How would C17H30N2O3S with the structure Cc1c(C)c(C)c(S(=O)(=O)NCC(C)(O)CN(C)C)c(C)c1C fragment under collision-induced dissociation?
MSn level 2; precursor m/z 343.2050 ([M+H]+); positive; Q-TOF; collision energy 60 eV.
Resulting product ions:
{71.0732, 13%}
{77.0388, 12%}
{79.0545, 12%}
{86.0966, 18%}
{91.0546, 62%}
{98.0966, 12%}
{103.0545, 10%}
{105.0702, 52%}
{107.0859, 16%}
{115.0546, 15%}
{116.0620, 13%}
{117.0702, 65%}
{119.0860, 95%}
{131.0859, 14%}
{132.0939, 30%}
{147.1173, 100%}
